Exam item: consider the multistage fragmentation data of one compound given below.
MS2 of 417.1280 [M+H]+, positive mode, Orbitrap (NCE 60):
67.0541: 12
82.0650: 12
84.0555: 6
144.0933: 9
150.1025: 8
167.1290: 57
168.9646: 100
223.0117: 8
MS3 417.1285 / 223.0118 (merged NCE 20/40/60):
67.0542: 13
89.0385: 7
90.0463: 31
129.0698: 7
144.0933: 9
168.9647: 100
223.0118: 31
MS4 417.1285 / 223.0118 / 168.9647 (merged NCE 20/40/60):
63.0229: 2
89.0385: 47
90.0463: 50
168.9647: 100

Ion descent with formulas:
C20H26BrN4O+, minus C9H14N4O gives C11H12Br+, minus C4H6 gives C7H6Br+
- Which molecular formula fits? C20H25BrN4O
- Output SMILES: Cn1cnnc1C1CCN(C(=O)C2(c3cccc(Br)c3)CCCC2)CC1
